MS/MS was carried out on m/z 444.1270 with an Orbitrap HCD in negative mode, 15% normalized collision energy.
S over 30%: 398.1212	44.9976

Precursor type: [M+HCOO]-. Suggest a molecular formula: C17H25N3O4S2. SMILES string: N(C(=O)c1ccc(S(=O)(=O)NCC)cc1)=S1(=O)CCCC2(CCCN2)C1.
